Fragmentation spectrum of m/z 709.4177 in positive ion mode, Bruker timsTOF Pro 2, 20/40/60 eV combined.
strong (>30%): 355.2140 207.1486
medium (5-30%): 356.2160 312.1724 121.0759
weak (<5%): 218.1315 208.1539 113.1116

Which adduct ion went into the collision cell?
[2M+H]+
Formula:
C20H26N4O2
Which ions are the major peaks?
355.2140 C20H27N4O2+; 312.1724 C18H22N3O2+; 207.1486 C12H19N2O+; 121.0759 C7H9N2+
Structure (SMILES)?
O=C(C1CCc2[nH]ncc2C1)N1CCN(CCOc2ccccc2)CC1
